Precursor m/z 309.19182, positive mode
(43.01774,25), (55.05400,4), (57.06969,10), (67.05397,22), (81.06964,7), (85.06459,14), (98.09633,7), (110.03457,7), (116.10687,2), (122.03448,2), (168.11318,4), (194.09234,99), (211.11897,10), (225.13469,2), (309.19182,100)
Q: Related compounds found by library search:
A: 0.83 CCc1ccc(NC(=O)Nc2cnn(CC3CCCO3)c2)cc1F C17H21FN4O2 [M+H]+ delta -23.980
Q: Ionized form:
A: [M+H]+
Q: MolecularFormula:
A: C15H24N4O3
Q: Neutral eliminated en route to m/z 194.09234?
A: C6H13NO
Q: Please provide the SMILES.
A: O=C(Nc1cnn(CC2CCCO2)c1)NC1CCC(O)CC1
Q: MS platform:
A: Orbitrap ID-X
Q: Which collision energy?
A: stepped or merged NCE 20/30/60
